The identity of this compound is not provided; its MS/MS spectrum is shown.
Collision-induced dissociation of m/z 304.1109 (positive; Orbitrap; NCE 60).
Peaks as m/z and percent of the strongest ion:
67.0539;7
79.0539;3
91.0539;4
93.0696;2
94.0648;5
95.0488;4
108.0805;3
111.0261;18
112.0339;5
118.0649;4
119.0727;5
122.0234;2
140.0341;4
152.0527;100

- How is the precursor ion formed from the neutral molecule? [M+H]+
- Molecular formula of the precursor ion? C15H18N3O2S+
- Which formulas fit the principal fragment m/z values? 152.0527 C8H10NS+
- Identify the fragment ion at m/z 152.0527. C8H10NS+
- Precursor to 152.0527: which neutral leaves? C7H8N2O2
- Which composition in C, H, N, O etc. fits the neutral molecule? C15H17N3O2S
- Structure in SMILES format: CN(Cc1nc2c(s1)CCCC2)C(=O)c1ccc[nH]c1=O
